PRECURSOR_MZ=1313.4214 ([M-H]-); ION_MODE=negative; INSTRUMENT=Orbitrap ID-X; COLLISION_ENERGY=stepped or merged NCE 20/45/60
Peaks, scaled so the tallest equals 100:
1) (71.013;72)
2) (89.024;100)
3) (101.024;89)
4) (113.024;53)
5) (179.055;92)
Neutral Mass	1314.4332
Precursor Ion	C48H81O41-
Fragments	179.055 C6H11O6-, 113.024 C5H5O3-, 101.024 C4H5O3-, 89.024 C3H5O3-, 71.013 C3H3O2-
Diagnostic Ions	113.024 = hexuronic-acid or hexose ring fragment
Formula	C48H82O41
Rdbe	8
Class	Organic oxygen compounds / Organooxygen compounds
Groups	alcohol; glycoside
Smiles	OCC1OC(OC2(COC3(COC4(COC5(COC6(COC7(COC8(CO)OC(CO)C(O)C8O)OC(CO)C(O)C7O)OC(CO)C(O)C6O)OC(CO)C(O)C5O)OC(CO)C(O)C4O)OC(CO)C(O)C3O)OC(CO)C(O)C2O)C(O)C(O)C1O
Name	Fructo-oligosaccharide DP8/GF7
